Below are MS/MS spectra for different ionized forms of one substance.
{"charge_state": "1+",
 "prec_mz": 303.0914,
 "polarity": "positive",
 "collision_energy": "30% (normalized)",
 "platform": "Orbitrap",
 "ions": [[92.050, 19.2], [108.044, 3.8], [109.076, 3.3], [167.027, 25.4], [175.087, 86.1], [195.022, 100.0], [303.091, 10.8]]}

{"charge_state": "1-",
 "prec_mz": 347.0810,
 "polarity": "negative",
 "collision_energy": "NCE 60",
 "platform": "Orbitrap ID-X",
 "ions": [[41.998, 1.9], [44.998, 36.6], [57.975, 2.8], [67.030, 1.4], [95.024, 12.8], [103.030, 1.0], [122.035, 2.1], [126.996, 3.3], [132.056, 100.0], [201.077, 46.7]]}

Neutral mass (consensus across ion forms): 302.0841 from 303.0914 as [M+H]+, 302.0828 from 347.0810 as [M+HCOO]-
1. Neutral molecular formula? C14H14N4O2S
2. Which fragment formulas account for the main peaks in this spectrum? from the [M+H]+ precursor, 195.022 C8H7N2O2S+; 175.087 C10H11N2O+; 167.027 C7H7N2OS+; 109.076 C6H9N2+; 92.050 C6H6N+
3. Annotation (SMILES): O=C(CC1CSc2nccc(=O)n21)NCc1cccnc1
